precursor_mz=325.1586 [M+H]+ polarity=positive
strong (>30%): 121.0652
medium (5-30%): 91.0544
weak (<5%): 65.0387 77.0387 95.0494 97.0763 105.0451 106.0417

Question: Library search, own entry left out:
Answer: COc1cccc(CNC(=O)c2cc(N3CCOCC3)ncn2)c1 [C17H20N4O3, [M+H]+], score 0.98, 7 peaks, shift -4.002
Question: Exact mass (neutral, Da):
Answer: 324.1508
Question: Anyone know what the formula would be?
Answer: C16H24N2O3S
Question: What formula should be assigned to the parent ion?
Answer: C16H25N2O3S+
Question: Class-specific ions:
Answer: 91.0544 = benzyl/tropylium, 77.0387 = phenyl
Question: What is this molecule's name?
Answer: N-{1-[(3-methoxyphenyl)methyl]piperidin-3-yl}cyclopropanesulfonamide
Question: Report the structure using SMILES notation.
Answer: COc1cccc(CN2CCCC(NS(=O)(=O)C3CC3)C2)c1
Question: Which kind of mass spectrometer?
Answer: Orbitrap ID-X
Question: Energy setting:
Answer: 60% (normalized)
